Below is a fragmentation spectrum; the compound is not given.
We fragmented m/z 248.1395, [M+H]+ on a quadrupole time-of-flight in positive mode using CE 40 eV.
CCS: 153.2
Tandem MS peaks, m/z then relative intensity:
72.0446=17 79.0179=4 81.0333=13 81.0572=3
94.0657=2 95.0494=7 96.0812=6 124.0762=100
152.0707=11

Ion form [M+H]+; neutral M computed as 248.1395 - 1.0073 = 247.1322.
Taking C13H17N3O2 from the 6 candidates at 10 ppm (+0.6 ppm error, RDBE 7).
Candidate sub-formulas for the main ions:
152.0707 C8H10NO2+, loss of C5H8N2
124.0762 C7H10NO+, loss of C6H8N2O
96.0812 C6H10N+, loss of C7H8N2O2
81.0333 C5H5O+, loss of C8H13N3O
79.0179 C5H3O+, loss of C8H15N3O
72.0446 C3H6NO+, loss of C10H12N2O
Substructures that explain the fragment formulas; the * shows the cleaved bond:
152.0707 *Cc1ccc(C(=O)N(C)C)o1
81.0333 *Cc1ccc(*)o1
79.0179 *Cc1ccc(*)o1
72.0446 *C(=O)N(C)C
Best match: Cc1cc(C)n(Cc2ccc(C(=O)N(C)C)o2)n1 [C13H17N3O2]
